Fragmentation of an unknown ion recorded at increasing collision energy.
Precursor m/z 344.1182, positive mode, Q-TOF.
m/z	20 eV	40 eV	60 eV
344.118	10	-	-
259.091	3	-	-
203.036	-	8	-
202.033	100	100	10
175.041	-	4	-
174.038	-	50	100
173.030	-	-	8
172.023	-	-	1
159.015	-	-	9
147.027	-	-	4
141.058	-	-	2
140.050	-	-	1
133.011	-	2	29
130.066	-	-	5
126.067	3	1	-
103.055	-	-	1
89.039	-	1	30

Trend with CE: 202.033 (C11H8NOS+) dominant early, 174.038 (C10H8NS+) dominant late.
Adduct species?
[M+H]+
Major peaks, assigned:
202.033 C11H8NOS+, 174.038 C10H8NS+, 89.039 C7H5+
Suggest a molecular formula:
C16H17N5O2S
Resolved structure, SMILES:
Cc1nc(-c2ccc(C(=O)NCCCn3cn[nH]c3=O)cc2)cs1
